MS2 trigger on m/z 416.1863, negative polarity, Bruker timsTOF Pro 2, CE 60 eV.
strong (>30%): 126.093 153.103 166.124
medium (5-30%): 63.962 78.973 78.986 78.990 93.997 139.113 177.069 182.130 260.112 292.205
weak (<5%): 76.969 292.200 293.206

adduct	[M+HCOO]-
formula	C17H29N3O4S
smiles	CS(=O)(=O)N1CCC(CNC(=O)C2CN(C(=O)C3CCCCC3)C2)C1
